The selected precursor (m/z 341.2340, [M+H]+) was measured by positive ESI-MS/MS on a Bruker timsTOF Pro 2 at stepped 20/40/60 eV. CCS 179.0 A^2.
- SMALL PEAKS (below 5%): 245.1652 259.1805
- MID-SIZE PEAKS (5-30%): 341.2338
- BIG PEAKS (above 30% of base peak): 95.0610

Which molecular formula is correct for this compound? C20H28N4O
What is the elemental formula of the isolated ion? C20H29N4O+
Assigned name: 1-{4-[(1-methyl-1H-pyrazol-4-yl)methyl]-1,4-diazepan-1-yl}-3-(3-methylphenyl)propan-1-one
Any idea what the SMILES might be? Cc1cccc(CCC(=O)N2CCCN(Cc3cnn(C)c3)CC2)c1
